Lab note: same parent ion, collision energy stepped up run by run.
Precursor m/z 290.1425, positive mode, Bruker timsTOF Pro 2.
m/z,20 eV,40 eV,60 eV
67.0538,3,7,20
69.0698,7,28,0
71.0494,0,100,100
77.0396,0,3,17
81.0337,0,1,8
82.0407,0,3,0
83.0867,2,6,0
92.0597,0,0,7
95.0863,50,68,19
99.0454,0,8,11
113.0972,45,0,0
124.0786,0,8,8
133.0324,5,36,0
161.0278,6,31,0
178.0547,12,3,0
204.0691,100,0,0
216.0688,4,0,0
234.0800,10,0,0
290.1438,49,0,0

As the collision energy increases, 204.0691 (C8H14NO3S+) gives way to 71.0494 (C4H7O+) as the dominant ion.
State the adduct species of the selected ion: [M+H]+. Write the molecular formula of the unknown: C13H23NO4S. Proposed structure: CC1(C)CC(NC(=O)C2(S(C)(=O)=O)CCC2)CCO1.
